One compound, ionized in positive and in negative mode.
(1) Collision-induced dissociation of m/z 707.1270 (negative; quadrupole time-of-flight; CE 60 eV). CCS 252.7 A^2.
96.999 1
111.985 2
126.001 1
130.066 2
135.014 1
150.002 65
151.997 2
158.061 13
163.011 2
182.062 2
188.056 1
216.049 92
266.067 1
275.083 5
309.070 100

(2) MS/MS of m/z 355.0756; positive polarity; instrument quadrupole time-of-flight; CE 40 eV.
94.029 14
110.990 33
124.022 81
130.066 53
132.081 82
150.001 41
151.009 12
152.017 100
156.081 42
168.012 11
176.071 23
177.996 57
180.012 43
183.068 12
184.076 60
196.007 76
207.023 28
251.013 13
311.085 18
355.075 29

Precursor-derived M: 354.0671 from 707.1270 as [2M-H]-; 354.0683 from 355.0756 as [M+H]+.
Which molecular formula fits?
C18H14N2O4S
Which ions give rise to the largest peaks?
from the [M+H]+ precursor, 196.007 C8H6NO3S+, 177.996 C8H4NO2S+, 152.017 C7H6NOS+, 132.081 C9H10N+, 124.022 C6H6NS+
Structure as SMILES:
O=C(O)C1Cc2ccccc2CN1C(=O)c1cnc(-c2ccco2)s1
